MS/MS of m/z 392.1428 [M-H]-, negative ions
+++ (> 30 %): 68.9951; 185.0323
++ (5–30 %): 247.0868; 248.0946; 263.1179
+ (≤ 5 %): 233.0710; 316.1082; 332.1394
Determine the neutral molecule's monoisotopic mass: 393.1511. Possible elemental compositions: C19H21F2N3O4 (+0.2 ppm), C14H24F5N3O2S (-2.2 ppm), C14H22ClF2N7O2 (+2.3 ppm), C22H23N3O2S (-2.6 ppm), C13H25FN7O2PS (-2.9 ppm); 60 CHNOPSFCl formulas within 5 ppm. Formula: C22H23N3O2S. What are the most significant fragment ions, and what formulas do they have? 332.1394 C20H18N3O2-, 263.1179 C17H15N2O-, 248.0946 C16H12N2O-, 247.0868 C16H11N2O-. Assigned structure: COc1cccc(Nc2cc(C(=O)N3CCSCC3)nc3ccc(C)cc23)c1. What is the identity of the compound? N-(3-METHOXYPHENYL)-6-METHYL-2-(THIOMORPHOLINE-4-CARBONYL)QUINOLIN-4-AMINE. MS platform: Orbitrap ID-X. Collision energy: NCE 60%.
